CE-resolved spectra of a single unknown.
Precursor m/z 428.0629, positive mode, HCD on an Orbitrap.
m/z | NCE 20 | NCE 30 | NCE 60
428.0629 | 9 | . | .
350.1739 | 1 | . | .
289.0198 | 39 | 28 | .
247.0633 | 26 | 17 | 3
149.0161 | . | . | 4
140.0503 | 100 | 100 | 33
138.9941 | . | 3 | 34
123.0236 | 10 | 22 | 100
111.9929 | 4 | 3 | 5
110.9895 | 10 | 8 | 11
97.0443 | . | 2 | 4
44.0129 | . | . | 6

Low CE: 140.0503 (C7H7FNO+) most intense. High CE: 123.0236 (C7H4FO+) most intense.
Question: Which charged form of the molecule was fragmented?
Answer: [M+H]+
Question: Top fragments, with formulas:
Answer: 289.0198 C14H10ClN2OS+; 247.0633 C13H12ClN2O+; 140.0503 C7H7FNO+; 123.0236 C7H4FO+
Question: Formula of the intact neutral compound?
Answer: C21H15ClFN3O2S
Question: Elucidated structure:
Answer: O=C(Nc1ccc(NC(=S)NC(=O)c2ccccc2F)cc1)c1cccc(Cl)c1
